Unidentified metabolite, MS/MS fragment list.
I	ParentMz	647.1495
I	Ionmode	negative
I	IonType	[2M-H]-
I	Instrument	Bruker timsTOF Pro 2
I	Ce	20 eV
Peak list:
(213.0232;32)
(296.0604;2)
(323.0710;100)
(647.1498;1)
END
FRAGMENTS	323.0710 C14H15N2O5S-; 213.0232 C9H9O4S-
FORMULA	C14H16N2O5S
GROUPS	carboxylic acid; sulfonamide; benzene ring
SMILES	c1cc(S(=O)(=O)Nc2cnoc2CC)cc(C(=O)O)c1CC
NAME	2-ethyl-5-[(5-ethyl-1,2-oxazol-4-yl)sulfamoyl]benzoic acid
